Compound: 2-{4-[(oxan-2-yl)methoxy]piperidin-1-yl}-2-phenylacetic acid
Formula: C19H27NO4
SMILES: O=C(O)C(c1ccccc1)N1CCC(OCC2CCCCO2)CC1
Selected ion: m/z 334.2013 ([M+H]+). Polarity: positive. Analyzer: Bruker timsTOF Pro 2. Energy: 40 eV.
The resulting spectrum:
77.039	10	C6H5+
79.055	38	C6H7+
82.066	22	C5H8N+
84.082	39	C5H10N+
91.055	3	C7H7+
99.081	2	C6H11O+
100.076	2	C5H10NO+
107.050	65	C7H7O+
118.066	3	C8H8N+
135.045	100	C8H7O2+
164.071	7	C9H10NO2+
190.124	3	C12H16NO+
200.165	3	C11H22NO2+
218.118	26	C13H16NO2+
288.196	20	C18H26NO2+
334.202	6	C19H28NO4+
